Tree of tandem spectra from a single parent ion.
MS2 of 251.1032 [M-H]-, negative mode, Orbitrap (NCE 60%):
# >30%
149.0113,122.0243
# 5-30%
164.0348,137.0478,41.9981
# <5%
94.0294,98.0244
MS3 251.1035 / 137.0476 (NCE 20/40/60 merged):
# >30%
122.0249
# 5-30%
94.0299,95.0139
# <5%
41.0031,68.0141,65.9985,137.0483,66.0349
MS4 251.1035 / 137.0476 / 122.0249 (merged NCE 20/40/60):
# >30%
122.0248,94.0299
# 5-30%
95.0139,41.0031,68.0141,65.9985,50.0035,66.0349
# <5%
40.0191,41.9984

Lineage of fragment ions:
C12H15N2O4-, minus C5H8NO2 gives C7H7NO2-, minus CH3 gives C6H4NO2-
Composition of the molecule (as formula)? C12H16N2O4
Please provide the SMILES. COc1ccc(OC)c(NC(=O)CNC(C)=O)c1
